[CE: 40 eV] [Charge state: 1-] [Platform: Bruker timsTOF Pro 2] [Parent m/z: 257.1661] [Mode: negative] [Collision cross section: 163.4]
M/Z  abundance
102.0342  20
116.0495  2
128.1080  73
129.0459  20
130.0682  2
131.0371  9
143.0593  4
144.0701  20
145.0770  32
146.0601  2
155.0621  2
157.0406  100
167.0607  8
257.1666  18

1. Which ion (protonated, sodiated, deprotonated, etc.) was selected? [M-H]-
2. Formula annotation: C16H22N2O
3. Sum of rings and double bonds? 7
4. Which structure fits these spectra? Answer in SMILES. CCC(C)(C)CC(=O)Nc1c(C)[nH]c2ccccc12
